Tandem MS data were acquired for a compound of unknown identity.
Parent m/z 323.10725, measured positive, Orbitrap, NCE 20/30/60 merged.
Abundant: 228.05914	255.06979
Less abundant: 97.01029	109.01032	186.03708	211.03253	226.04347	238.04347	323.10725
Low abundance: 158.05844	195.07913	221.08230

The [M+H]+ assignment implies a neutral mass of 323.10725 - 1.0073 = 322.1000 Da.
35 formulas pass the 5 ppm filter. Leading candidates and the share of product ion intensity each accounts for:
C8H15F5N6S +0.2 ppm, 92%
C16H14N6S -0.3 ppm, 100%
C10H13F3N6O3 -0.5 ppm, 89%
C15H16ClFN4O +1.0 ppm, 88%
C13H15FN6OS -3.8 ppm, 93%
Fragment-based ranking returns C16H14N6S; error = -0.3 ppm, RDBE = 13.
With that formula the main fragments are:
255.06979 C13H11N4S+, loss of C3H4N2
238.04347 C13H8N3S+, loss of C3H7N3
158.05844 C8H6N4+, loss of C8H9N2S
109.01032 C6H5S+, loss of C10H10N6
97.01029 C5H5S+, loss of C11H10N6
Compound: c1cnc2ncnc(NCC(c3ccsc3)n3cccn3)c2c1; Formula: C16H14N6S
Similar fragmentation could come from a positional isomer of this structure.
